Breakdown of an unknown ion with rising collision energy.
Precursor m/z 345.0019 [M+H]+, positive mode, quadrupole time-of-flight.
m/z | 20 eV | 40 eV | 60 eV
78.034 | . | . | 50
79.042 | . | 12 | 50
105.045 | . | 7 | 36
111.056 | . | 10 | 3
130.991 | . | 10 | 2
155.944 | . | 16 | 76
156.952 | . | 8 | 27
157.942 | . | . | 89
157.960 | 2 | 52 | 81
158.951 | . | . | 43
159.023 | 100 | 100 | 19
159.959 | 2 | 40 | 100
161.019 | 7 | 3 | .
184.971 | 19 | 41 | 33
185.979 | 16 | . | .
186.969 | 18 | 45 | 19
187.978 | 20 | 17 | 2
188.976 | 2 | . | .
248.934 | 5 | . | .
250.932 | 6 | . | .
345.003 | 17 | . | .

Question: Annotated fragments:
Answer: 185.979 C6H7BrN2+, 184.971 C6H6BrN2+, 159.023 C5H7N2O2S+, 157.960 C5H5BrN+, 156.952 C5H4BrN+, 155.944 C5H3BrN+, 130.991 C3H3N2O2S+, 105.045 C6H5N2+
Question: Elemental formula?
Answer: C11H13BrN4O2S
Question: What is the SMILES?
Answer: N(C)(c1ncccc1Br)S(=O)(=O)c1cnn(CC)c1
Question: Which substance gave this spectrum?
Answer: N-(3-bromopyridin-2-yl)-1-ethyl-N-methyl-1H-pyrazole-4-sulfonamide
